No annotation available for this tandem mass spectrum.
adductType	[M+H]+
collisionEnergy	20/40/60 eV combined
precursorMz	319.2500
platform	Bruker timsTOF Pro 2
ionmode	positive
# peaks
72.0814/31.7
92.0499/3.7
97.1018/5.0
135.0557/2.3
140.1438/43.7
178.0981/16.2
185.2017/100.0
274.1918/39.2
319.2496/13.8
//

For [M+H]+ the neutral molecule weighs 319.2500 - 1.0073 = 318.2427.
Formula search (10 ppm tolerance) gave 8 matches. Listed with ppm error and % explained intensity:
C15H31FN4O2 -1.2 ppm, 61%
C18H30N4O +2.4 ppm, 87%
C16H35N2O2P -2.8 ppm, 61%
C11H27FN10 +7.2 ppm, 61%
Formula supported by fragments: C18H30N4O, +2.4 ppm, RDBE 6.
Explained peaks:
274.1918 C16H24N3O+, loss of dimethylamine or ethylamine (C2H7N)
185.2017 C11H25N2+, loss of C7H6N2O
178.0981 C9H12N3O+, loss of C9H19N
140.1438 C9H18N+, loss of C9H13N3O
97.1018 C7H13+, loss of C11H18N4O
92.0499 C6H6N+, loss of C12H25N3O
72.0814 C4H10N+, loss of C14H21N3O
Each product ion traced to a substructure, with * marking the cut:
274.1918 *CCN(CC1CCCCC1)C(=O)NCc1ccncc1
185.2017 *N(CCN(C)C)CC1CCCCC1
140.1438 *CCN(*)CC1CCCCC1
97.1018 *CC1CCCCC1
This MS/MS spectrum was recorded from n1ccc(CNC(=O)N(CCN(C)C)CC2CCCCC2)cc1, which has the formula C18H30N4O.
